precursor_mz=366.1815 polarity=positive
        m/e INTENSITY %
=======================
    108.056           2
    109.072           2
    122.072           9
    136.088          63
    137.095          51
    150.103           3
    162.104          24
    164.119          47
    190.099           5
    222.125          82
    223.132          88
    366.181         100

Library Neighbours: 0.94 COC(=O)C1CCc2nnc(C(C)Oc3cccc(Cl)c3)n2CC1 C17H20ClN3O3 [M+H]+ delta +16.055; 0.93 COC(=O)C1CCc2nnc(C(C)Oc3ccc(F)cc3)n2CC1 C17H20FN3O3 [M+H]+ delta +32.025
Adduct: [M+H]+
Neutral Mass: 365.1739
Formula: C21H23N3O3
Precursor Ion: C21H24N3O3+
Smiles: COC(=O)C1CCc2nnc(C(C)Oc3ccc4ccccc4c3)n2CC1
Name: methyl 3-[1-(naphthalen-2-yloxy)ethyl]-5H,6H,7H,8H,9H-[1,2,4]triazolo[4,3-a]azepine-7-carboxylate
Instrument: Bruker timsTOF Pro 2
Collision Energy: 20/40/60 eV combined
Ccs: 189.2
